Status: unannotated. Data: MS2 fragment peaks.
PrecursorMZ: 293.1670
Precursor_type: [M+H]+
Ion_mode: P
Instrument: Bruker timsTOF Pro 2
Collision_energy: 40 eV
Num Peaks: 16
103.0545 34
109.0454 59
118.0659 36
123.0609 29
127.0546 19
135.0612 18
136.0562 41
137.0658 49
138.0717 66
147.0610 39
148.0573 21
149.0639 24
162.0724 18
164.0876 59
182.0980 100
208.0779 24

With [M+H]+ as the ion type, we get M = 293.1670 - 1.0073 = 292.1597.
10 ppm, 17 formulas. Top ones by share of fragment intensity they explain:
C9H21FN8S +1.1 ppm, 31%
C16H21FN2O2 +3.5 ppm, 89%
C9H18F2N8O +8.8 ppm, 65%
C11H24N4O3S +9.6 ppm, 46%
Record: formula C16H21FN2O2; mass accuracy +3.5 ppm; RDBE 7; chosen by fragment support.
How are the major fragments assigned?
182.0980 C10H13FNO+, loss of C6H9NO
164.0876 C10H11FN+, loss of C6H11NO2
138.0717 C8H9FN+, loss of C8H13NO2
137.0658 C8H8FN+, loss of C8H14NO2
109.0454 C7H6F+, loss of C9H16N2O2; fluorobenzyl
Likely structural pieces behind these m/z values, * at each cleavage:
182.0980 *N1CCOC(c2cccc(F)c2)C1
109.0454 *C(*)c1cccc(F)c1
These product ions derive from O=C(NCCC1CC1)N1CCOC(c2cccc(F)c2)C1, molecular formula C16H21FN2O2.
